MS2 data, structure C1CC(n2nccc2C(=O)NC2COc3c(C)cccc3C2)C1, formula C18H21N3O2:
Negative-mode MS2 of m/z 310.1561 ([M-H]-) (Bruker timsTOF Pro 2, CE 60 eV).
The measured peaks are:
mzs: [66.0351, 67.0317, 94.0664, 106.0434, 107.0505, 133.0657, 136.0503, 145.0649]
intensities: [16, 100, 61, 3, 21, 41, 4, 5]
assignment: ["C4H4N-", "C3H3N2-", null, null, "C7H7O-", "C9H9O-", "C6H6N3O-", "C10H9O-"]
